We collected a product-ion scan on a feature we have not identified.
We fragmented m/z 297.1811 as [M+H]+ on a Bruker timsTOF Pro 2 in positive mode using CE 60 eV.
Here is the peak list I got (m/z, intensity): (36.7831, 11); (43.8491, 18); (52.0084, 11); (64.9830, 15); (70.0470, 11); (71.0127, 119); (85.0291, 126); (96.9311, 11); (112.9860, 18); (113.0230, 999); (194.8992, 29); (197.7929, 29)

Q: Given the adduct [M+H]+, what is the neutral mass? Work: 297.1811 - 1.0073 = 296.1738 Da.
Elemental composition C15H24N2O4 (+0.7 ppm, RDBE 5), picked from 21 formulas within 10 ppm.
Fragments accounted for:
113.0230 C5H5O3+, loss of C10H20N2O
85.0291 C4H5O2+, loss of C11H20N2O2
71.0127 C3H3O2+, loss of C12H22N2O2
Fragment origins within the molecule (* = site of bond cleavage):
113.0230 *C(=O)C1CC1C(=O)O
85.0291 *C1CC1C(=O)O
71.0127 *CC(*)C(=O)O
Hence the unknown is NC(=O)CN(CCC1CCCCC1)C(=O)C1CC1C(=O)O, corresponding to C15H24N2O4.
